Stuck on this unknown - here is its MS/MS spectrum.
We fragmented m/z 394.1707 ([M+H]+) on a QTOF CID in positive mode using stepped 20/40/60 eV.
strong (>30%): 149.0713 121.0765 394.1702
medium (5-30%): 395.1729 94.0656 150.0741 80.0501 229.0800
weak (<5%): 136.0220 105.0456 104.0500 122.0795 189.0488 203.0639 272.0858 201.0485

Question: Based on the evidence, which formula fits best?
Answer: C21H23N5OS
Question: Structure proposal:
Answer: Cn1ncc(C(=O)N2CCC(c3nc(-c4ccncc4)cs3)CC2)c1C1CC1
